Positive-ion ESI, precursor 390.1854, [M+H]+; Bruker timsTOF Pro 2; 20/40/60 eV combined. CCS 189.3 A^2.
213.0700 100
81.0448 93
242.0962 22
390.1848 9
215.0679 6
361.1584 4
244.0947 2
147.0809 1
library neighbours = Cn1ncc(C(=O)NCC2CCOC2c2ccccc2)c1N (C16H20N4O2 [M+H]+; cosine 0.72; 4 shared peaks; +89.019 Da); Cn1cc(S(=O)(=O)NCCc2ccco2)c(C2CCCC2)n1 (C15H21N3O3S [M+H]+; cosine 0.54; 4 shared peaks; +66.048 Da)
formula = C20H27N3O3S
fragments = 361.1584 C19H25N2O3S+; 81.0448 C4H5N2+
smiles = C1C(C)(n2cc(CNCC3CCOC3c3ccccc3)cn2)CCS1(=O)=O
